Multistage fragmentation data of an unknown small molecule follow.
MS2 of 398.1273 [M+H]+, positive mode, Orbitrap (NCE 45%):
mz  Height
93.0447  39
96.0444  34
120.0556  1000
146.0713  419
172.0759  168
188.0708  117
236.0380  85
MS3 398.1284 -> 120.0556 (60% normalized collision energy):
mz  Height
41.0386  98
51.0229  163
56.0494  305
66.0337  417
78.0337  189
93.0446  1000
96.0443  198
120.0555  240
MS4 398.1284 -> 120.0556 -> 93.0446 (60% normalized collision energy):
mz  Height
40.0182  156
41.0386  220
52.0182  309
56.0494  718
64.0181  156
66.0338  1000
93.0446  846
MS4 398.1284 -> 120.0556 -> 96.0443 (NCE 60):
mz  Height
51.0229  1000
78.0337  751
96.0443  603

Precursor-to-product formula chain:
C19H20N5O3S+ -(C13H14N2O3S)-> C6H6N3+ -(CHN)-> C5H5N2+
formula	C19H19N5O3S
smiles	CC(NS(=O)(=O)c1cc2c3c(c1)CC(=O)N3CCC2)c1nnc2ccccn12
